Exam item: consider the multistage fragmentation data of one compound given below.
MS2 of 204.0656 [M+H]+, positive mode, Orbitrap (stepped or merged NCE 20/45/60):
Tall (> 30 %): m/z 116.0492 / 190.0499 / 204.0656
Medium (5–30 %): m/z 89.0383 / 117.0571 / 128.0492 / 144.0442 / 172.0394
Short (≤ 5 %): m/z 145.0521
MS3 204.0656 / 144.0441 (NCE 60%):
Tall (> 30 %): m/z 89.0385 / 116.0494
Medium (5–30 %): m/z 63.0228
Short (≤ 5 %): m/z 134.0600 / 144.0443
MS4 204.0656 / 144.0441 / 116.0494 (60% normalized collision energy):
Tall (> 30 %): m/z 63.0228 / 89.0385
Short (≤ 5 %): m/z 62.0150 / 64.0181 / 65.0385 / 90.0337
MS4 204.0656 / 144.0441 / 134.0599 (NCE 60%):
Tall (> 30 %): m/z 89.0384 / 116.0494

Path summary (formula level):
C11H10NO3+, minus C2H4O2 gives C9H6NO+, minus CO gives C8H6N+
Q: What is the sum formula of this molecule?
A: C11H9NO3
Q: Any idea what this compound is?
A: 4-methoxyquinoline-3-carboxylic acid
Q: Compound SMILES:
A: c1ccc2c(OC)c(C(=O)O)cnc2c1
